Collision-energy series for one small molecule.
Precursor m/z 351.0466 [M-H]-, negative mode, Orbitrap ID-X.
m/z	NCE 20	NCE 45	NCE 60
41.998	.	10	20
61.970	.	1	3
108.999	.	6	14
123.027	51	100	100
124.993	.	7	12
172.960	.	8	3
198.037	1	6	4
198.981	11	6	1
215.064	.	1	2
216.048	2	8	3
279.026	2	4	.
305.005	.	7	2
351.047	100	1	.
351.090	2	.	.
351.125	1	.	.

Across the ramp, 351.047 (C15H15N2O4S2-) is the base peak at the low end and 123.027 (C7H7S-) at the high end.
Q: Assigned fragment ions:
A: 198.981 C6H3N2O4S-; 124.993 C5H3NOS-; 123.027 C7H7S-; 108.999 C5H3NS-; 41.998 CNO-
Q: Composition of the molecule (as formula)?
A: C15H16N2O4S2
Q: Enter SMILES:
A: c1cncc(S(=O)(=O)NC(=O)OCC)c1Sc1cccc(C)c1
